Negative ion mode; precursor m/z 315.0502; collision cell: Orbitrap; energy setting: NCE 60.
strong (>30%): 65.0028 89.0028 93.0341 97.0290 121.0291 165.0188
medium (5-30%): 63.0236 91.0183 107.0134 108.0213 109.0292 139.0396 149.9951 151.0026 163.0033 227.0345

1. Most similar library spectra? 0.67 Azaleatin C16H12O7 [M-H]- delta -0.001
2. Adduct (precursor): [M-H]-
3. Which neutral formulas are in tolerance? C15H7F3N4O (+0.9 ppm), C16H12O7 (-2.6 ppm), C13H12F3N2O2P (-4.3 ppm); 42 CHNOPSFCl formulas within 5 ppm
4. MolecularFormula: C16H12O7
5. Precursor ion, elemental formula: C16H11O7-
6. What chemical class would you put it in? Phenylpropanoids and polyketides > Flavonoids > Flavones
7. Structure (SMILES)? COc1cc(O)c2c(=O)c(O)c(-c3ccc(O)c(O)c3)oc2c1
8. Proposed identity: Rhamnetin
9. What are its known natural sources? Vellozia streptophylla, Chromolaena odorata and 25 more
